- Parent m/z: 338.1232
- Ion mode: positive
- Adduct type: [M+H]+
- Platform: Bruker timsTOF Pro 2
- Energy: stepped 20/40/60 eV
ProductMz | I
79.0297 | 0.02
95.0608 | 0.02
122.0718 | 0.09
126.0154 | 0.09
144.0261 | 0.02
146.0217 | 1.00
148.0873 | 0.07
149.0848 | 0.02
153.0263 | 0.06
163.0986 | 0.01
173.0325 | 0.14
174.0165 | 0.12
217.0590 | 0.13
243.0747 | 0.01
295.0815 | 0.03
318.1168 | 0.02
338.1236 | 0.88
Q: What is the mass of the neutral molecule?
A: 337.1150
Q: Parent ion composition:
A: C15H15F3N5O+
Q: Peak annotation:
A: 217.0590 C9H8F3N2O+; 174.0165 C7H3F3NO+; 173.0325 C7H4F3N2+; 146.0217 C6H3F3N+; 126.0154 C6H2F2N+
Q: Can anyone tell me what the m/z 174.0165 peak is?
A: C7H3F3NO+
Q: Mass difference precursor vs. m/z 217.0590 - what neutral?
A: C6H7N3
Q: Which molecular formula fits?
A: C15H14F3N5O
Q: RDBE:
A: 10
Q: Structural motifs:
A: amide; aniline nitrogen; pyridine; piperazine; trifluoromethyl
Q: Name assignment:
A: 2-{4-[3-(trifluoromethyl)pyridine-2-carbonyl]piperazin-1-yl}pyrazine
Q: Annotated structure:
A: O=C(c1ncccc1C(F)(F)F)N1CCN(c2cnccn2)CC1
